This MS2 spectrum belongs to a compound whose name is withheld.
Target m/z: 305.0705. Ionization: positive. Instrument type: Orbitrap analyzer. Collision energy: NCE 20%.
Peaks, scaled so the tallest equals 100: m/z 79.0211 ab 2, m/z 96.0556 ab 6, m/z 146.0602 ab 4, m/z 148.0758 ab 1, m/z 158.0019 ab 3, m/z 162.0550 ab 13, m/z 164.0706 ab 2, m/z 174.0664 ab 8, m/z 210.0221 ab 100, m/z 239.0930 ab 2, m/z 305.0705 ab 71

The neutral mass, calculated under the [M+H]+ assumption, is 305.0705 - 1.0073 = 304.0632 Da.
34 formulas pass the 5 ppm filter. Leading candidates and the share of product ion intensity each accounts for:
C13H12N4O3S +0.7 ppm, 100%
C7H18Cl2N6OS -2.5 ppm, 95%
C10H13FN4O4S -3.1 ppm, 100%
C8H13ClN8OS +3.5 ppm, 99%
Equal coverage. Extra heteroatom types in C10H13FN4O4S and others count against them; C13H12N4O3S stands (+0.7 ppm, RDBE 10).
Main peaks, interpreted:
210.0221 C9H8NO3S+, loss of C4H5N3
146.0602 C9H8NO+, loss of C4H5N3O2S
96.0556 C4H6N3+, loss of C9H7NO3S
Assign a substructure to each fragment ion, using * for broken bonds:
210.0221 *S(=O)(=O)c1ccc2c(c1)CCC(=O)N2
146.0602 *c1ccc2c(c1)CCC(=O)N2
96.0556 *Nc1cccnn1
Output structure O=C1CCc2cc(S(=O)(=O)Nc3cccnn3)ccc2N1, formula C13H12N4O3S.
